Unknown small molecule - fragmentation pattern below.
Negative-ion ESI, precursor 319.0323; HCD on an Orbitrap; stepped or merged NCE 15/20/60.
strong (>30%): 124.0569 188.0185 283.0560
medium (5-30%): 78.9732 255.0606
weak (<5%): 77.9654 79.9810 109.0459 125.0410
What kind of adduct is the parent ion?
[M+Cl]-
Detected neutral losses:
ClH (hydrogen chloride) to 283.0560
From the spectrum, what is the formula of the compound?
C12H13FN2O3S
Structural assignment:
c1ccc(S(=O)(=O)NCCc2cnoc2)c(C)c1F
